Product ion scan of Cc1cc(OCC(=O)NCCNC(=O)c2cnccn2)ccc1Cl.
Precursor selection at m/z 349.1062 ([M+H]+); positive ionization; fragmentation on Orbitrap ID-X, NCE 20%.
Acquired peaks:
Mz 149.0821 Int 47 | Mz 150.0661 Int 100 | Mz 161.0821 Int 8 | Mz 179.0927 Int 12 | Mz 225.0789 Int 15 | Mz 226.0630 Int 71 | Mz 331.0954 Int 48 | Mz 349.1054 Int 65
